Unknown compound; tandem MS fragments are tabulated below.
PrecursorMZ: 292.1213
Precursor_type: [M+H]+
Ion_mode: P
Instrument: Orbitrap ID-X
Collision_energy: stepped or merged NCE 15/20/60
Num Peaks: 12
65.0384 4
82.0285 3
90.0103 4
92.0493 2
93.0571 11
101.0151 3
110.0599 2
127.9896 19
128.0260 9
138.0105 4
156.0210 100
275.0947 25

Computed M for [M+H]+: 292.1213 - 1.0073 = 291.1140
Taking C15H18ClN3O from the 13 candidates at 5 ppm (+0.6 ppm error, RDBE 8).
Product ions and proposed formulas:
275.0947 C15H16ClN2O+, loss of ammonia (H3N)
156.0210 C7H7ClNO+, loss of C8H12N2
138.0105 C7H5ClN+, loss of C8H14N2O
128.0260 C6H7ClN+, loss of C9H12N2O
127.9896 C5H3ClNO+, loss of C10H16N2
93.0571 C6H7N+, loss of C9H12ClN2O
These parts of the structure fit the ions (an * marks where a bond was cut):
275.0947 *C(CNC(=O)c1cc(Cl)cn1CC)c1ccccc1
156.0210 *C(=O)c1cc(Cl)cn1CC
128.0260 *c1cc(Cl)cn1CC
127.9896 *C(=O)c1cc(Cl)cn1*
The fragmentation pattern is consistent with C(C)n1cc(Cl)cc1C(=O)NCC(N)c1ccccc1, formula C15H18ClN3O.
